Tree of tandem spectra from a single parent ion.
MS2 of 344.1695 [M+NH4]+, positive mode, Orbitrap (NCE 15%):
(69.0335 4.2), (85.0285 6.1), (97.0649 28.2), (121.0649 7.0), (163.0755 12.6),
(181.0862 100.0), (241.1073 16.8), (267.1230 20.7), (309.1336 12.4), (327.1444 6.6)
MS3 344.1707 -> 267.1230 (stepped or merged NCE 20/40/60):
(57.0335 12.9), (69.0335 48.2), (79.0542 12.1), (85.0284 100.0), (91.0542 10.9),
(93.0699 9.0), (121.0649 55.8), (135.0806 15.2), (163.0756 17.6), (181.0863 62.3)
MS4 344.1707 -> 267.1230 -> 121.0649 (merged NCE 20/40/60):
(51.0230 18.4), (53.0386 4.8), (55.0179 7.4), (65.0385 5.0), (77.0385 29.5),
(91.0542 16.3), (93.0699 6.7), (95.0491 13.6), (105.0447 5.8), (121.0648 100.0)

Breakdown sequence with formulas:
C16H26NO7+ -(C2H7NO2)-> C14H19O5+
{"formula": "C16H22O7", "smiles": "CC=CC(=O)OC1C=CC(O)C(OC(C)=O)CCC(=O)OC1C"}
